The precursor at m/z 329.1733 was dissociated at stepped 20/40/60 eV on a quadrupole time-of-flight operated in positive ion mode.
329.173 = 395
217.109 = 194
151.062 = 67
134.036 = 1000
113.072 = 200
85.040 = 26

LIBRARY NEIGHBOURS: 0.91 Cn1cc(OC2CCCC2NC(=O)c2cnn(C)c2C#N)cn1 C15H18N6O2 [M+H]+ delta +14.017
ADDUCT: [M+H]+
NEUTRAL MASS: 328.1648
FORMULA: C16H20N6O2
FRAGMENTS: 217.109 C11H13N4O+, 151.062 C6H7N4O+, 134.036 C6H4N3O+, 113.072 C5H9N2O+
GROUPS: amide, nitrile, pyrazole
NAME: 5-cyano-N-[(1S,2R)-2-[(1-ethyl-1H-pyrazol-4-yl)oxy]cyclopentyl]-1-methyl-1H-pyrazole-4-carboxamide
SMILES: CCn1cc(OC2CCCC2NC(=O)c2cnn(C)c2C#N)cn1
